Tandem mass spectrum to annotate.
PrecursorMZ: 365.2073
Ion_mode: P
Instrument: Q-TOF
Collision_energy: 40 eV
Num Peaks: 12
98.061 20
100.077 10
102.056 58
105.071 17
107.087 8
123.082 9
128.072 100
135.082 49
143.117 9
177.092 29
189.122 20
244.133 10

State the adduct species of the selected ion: [M+H]+. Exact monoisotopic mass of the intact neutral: 364.1998. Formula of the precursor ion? C19H29N2O5+. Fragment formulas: 135.082 C9H11O+; 128.072 C6H10NO2+; 102.056 C4H8NO2+. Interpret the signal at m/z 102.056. C4H8NO2+. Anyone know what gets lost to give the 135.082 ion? C10H18N2O4. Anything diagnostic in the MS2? 100.077 = methylene-morpholinium. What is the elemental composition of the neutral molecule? C19H28N2O5. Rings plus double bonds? 7. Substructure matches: carboxylic acid; amide; tertiary amine; benzene ring; morpholine. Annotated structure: O=C(O)CN(C)CC1CN(C(=O)CCOc2ccc(C)cc2C)CCO1.
